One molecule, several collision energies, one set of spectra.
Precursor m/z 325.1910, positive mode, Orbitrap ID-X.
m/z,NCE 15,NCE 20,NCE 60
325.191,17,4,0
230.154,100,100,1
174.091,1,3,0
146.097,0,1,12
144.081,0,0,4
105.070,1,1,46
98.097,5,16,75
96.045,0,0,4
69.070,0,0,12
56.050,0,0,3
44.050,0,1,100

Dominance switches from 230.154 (C15H20NO+) to 44.050 (C2H6N+) across the collision energy range.
1. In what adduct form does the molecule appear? [M+H]+
2. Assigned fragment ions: 230.154 C15H20NO+, 146.097 C10H12N+, 105.070 C8H9+, 98.097 C6H12N+, 69.070 C5H9+, 44.050 C2H6N+
3. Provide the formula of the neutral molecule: C20H24N2O2
4. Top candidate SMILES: C(=O)(Cc1cccc(C)c1)N1CCCC(COc2ccncc2)C1
